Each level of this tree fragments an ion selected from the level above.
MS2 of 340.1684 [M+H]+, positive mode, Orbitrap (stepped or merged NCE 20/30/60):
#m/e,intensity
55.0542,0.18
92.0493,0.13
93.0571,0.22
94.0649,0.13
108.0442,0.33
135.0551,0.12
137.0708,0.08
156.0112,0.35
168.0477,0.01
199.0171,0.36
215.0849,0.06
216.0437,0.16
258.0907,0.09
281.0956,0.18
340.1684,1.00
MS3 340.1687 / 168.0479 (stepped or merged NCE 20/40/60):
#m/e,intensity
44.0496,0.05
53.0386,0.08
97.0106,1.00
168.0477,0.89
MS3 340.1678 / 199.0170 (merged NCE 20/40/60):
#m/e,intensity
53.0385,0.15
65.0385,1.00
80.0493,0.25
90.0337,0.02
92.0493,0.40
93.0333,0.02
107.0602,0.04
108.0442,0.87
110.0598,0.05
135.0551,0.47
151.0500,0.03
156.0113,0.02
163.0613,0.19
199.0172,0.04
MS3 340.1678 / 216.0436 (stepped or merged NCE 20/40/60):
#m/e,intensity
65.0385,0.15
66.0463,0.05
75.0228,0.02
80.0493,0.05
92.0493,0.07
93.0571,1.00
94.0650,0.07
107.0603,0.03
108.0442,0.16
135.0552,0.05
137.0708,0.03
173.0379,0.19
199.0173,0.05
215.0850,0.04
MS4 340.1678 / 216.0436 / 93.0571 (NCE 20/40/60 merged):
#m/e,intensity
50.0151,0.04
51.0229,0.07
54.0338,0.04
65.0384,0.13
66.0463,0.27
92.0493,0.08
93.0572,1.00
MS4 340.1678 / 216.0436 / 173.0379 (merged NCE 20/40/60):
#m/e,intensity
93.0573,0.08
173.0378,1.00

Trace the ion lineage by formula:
C16H26N3O3S+, minus C8H16N2O2 gives C8H10NOS+
C16H26N3O3S+, minus C9H19N gives C7H7N2O3S+
C16H26N3O3S+, minus C9H16 gives C7H10N3O3S+, minus CH3N2O3S gives C6H7N+
C16H26N3O3S+, minus C9H16 gives C7H10N3O3S+, minus CHNO gives C6H9N2O2S+
So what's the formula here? C16H25N3O3S
Structure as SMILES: CC(C)NS(=O)(=O)c1ccc(NC(=O)NC2CCCCC2)cc1
Name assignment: 4-{[(cyclohexylamino)carbonyl]amino}-N-isopropylbenzenesulfonamide
